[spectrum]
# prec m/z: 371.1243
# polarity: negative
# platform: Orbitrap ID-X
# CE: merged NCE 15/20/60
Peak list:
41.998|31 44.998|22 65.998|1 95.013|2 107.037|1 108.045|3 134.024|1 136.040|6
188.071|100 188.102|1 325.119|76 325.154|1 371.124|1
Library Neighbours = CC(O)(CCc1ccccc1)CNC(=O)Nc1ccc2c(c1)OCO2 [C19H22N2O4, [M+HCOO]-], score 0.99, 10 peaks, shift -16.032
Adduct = [M+HCOO]-
Neutral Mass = 326.1267
Formula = C18H18N2O4
Precursor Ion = C19H19N2O6-
Fragments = 325.119 C18H17N2O4-; 188.071 C11H10NO2-; 41.998 CNO-
Neutral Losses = CH2O2 (formic acid from the adduct) to 325.119
Diagnostic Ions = 41.998 = cyanate
Smiles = O=C(NCC1(O)CCc2ccccc21)Nc1ccc2c(c1)OCO2
